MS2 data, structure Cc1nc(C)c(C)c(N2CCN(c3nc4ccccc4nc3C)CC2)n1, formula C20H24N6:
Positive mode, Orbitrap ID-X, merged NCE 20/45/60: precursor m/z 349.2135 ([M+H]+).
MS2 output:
BEGIN PEAKS
82.0649 5.3
123.0915 5.4
137.1072 8.2
143.0602 4.6
148.0867 2.2
159.0914 2.2
164.1180 61.3
186.1024 13.6
212.1181 35.2
349.2131 100.0
END PEAKS
